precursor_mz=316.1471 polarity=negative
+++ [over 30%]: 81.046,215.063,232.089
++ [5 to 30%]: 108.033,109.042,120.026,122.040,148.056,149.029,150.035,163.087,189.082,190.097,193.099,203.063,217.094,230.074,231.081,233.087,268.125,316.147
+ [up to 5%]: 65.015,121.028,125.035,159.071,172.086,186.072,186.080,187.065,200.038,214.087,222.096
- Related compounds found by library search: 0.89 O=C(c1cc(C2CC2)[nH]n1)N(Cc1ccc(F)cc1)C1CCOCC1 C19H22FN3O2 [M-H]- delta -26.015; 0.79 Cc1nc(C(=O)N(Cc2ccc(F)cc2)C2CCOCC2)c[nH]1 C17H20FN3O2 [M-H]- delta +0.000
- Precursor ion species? [M-H]-
- Formulas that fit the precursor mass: C8H22F2N7O2P (+1.0 ppm), C17H20FN3O2 (+1.3 ppm), C12H23F4N3S (-1.6 ppm), C15H25FNO3P (-3.9 ppm), C11H22F3N3O4 (-5.9 ppm); 29 CHNOPSFCl formulas within 10 ppm
- Empirical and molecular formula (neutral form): C17H20FN3O2
- Degree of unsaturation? 9
- Deduced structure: Cc1cc(C(=O)N(Cc2ccc(F)cc2)C2CCOCC2)[nH]n1
- Name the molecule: N-[(4-fluorophenyl)methyl]-3-methyl-N-(oxan-4-yl)-1H-pyrazole-5-carboxamide
- MS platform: Bruker timsTOF Pro 2
- Energy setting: 40 eV
- Collision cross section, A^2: 179.1
